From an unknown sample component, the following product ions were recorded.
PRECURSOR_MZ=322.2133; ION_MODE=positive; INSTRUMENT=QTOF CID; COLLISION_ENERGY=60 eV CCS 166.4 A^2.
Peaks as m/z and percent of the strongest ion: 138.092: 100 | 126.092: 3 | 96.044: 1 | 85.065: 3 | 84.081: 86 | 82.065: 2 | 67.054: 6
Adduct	[M+H]+
Precursor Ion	C17H28N3O3+
Fragments	138.092 C8H12NO+, 126.092 C7H12NO+, 84.081 C5H10N+, 67.054 C5H7+
Formula	C17H27N3O3
Groups	amide; pyrrolidine; imidazole
Smiles	Cc1nccn1CC1CCCN1C(=O)CCOC1CCOCC1
